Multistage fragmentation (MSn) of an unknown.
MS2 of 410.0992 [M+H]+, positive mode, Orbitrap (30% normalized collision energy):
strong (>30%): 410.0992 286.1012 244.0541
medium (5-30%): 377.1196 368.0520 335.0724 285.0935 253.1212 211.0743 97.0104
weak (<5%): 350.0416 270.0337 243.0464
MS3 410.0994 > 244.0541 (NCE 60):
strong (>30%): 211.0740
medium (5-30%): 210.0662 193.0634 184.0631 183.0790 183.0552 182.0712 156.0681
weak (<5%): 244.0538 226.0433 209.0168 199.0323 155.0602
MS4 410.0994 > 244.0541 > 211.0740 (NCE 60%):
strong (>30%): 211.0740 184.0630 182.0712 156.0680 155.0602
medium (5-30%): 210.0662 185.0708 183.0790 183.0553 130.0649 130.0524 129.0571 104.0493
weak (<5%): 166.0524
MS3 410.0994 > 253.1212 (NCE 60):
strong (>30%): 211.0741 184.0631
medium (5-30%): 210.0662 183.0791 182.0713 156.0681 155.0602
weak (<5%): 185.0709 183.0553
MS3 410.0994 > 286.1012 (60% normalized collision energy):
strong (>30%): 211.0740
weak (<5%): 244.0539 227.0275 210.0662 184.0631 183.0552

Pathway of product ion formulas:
C21H20N3O2S2+ -(C9H10OS)-> C12H10N3OS+ -(HS)-> C12H9N3O+
C21H20N3O2S2+ -(C6H4OS)-> C15H16N3OS+
{"formula": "C21H19N3O2S2", "name": "N-(6-isopropyl-5-oxo-5,6-dihydropyrido[2,3-b][1,5]benzothiazepin-9-yl)-2-(3-thienyl)acetamide", "smiles": "CC(C)N1C(=O)c2cccnc2Sc2cc(NC(=O)Cc3ccsc3)ccc21"}
